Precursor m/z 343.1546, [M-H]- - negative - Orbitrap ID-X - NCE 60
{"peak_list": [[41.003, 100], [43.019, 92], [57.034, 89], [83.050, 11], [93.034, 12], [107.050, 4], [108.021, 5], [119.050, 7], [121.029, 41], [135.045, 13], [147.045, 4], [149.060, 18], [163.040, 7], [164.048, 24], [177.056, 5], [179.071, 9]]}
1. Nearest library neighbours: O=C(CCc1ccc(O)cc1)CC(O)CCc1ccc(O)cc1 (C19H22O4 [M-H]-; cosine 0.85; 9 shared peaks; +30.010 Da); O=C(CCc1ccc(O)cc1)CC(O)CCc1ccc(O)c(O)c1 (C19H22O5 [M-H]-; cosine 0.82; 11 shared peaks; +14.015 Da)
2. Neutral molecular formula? C20H24O5
